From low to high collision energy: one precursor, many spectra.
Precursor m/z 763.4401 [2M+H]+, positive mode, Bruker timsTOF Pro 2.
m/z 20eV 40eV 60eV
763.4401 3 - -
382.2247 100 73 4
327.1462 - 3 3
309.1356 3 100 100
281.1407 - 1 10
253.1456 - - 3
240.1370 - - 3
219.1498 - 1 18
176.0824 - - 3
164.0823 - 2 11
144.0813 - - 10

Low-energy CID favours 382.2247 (C21H28N5O2+), whereas high-energy CID favours 309.1356 (C17H17N4O2+).
1. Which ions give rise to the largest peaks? 382.2247 C21H28N5O2+; 309.1356 C17H17N4O2+; 219.1498 C13H19N2O+; 164.0823 C8H10N3O+; 144.0813 C10H10N+
2. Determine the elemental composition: C21H27N5O2
3. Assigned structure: Cc1ccc(NCc2cc(-c3cnn(C)c3C)no2)cc1C(=O)N(C)C(C)C
